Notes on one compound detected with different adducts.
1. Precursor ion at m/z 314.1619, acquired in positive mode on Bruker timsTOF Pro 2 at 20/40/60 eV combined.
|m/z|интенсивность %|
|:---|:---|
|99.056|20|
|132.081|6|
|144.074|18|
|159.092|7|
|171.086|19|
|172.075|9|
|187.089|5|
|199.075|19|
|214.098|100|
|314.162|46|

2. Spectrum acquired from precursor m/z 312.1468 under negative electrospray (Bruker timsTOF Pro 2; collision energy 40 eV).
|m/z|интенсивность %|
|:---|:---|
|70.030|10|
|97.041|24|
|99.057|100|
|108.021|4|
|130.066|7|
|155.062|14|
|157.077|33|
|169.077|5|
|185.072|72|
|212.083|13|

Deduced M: 313.1546 from 314.1619 as [M+H]+, 313.1541 from 312.1468 as [M-H]-.
Based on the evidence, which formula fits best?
C16H19N5O2
Major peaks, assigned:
from the [M-H]- precursor, 185.072 C11H9N2O-; 157.077 C10H9N2-; 155.062 C10H7N2-; 99.057 C4H7N2O-; 97.041 C4H5N2O-
Suggested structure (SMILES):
Cc1ccc(-n2cc(NC(=O)N3CCNC(=O)C3)cn2)c(C)c1
